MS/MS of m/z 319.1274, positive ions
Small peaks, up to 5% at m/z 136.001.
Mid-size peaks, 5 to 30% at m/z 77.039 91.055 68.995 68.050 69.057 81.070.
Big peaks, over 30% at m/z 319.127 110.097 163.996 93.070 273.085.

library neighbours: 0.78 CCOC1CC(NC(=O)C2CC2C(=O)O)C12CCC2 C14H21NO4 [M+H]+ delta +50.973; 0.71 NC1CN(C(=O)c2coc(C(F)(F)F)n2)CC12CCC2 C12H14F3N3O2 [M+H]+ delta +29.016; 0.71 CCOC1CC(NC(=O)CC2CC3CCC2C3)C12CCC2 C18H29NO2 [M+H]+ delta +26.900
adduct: [M+H]+
candidate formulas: C17H19FN2OS (-0.3 ppm), C14H17F3N2O3 (+3.1 ppm), C8H20ClFN6O4 (-5.5 ppm), C9H18ClF3N6O (+5.8 ppm), C11H21F3N2O3S (-7.5 ppm); 57 CHNOPSFCl formulas within 10 ppm
formula: C14H17F3N2O3
fragments: 273.085 C12H12F3N2O2+, 163.996 C5HF3NO2+, 110.097 C7H12N+, 93.070 C7H9+, 77.039 C6H5+
neutral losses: C2H6O (ethanol) to 273.085
smiles: CCOC1CC2(CCN(C(=O)c3conc3C(F)(F)F)C2)C1
instrument: Bruker timsTOF Pro 2
collision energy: stepped 20/40/60 eV
ccs: 169.3
